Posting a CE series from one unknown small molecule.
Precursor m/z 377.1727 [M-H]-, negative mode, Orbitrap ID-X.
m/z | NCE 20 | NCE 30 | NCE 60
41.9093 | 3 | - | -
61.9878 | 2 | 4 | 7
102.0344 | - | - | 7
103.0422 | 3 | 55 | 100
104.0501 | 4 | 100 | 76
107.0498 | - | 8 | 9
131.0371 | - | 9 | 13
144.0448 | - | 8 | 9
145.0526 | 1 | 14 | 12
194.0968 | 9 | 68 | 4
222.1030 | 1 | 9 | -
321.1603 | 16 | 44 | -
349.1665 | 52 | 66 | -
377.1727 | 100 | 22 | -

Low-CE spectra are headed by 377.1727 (C20H21N6O2-); high-CE spectra are headed by 103.0422 (C7H5N-).
Question: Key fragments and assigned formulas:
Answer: 104.0501 C7H6N-, 103.0422 C7H5N-
Question: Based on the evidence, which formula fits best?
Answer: C20H22N6O2
Question: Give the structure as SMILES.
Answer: O=C(CN1CCC(OCc2ccccc2)C1)Nc1cccc(-c2nn[nH]n2)c1
